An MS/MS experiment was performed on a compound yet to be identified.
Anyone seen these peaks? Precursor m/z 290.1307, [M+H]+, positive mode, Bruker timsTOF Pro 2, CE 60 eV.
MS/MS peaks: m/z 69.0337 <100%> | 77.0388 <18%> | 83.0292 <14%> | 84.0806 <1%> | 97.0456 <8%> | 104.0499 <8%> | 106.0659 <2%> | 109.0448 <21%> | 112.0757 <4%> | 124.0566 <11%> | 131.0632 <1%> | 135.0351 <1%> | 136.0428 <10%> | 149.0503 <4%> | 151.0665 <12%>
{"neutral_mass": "289.1227", "precursor_ion": "C15H17FN3O2+", "fragments": "151.0665 C8H8FN2+, 136.0428 C7H5FN2+, 109.0448 C7H6F+, 77.0388 C6H5+, 69.0337 C4H5O+", "formula": "C15H16FN3O2", "smiles": "Cc1ccc(-c2noc(C3CC(C)CC(=O)N3)n2)c(F)c1"}
